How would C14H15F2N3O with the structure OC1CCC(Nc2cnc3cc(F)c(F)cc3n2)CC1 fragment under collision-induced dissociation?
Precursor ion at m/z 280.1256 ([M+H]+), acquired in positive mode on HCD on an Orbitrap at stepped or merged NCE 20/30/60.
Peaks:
Intense, > 30 % | 81.0698 [C6H9+]	182.0525 [C8H6F2N3+]	280.1257 [C14H16F2N3O+]
Moderate, 5–30 % | 79.0541 [C6H7+]	165.0260 [C8H3F2N2+]	183.0366
Faint, ≤ 5 % | 53.0385 [C4H5+]	155.0415	166.0214	262.1152 [C14H14F2N3+]
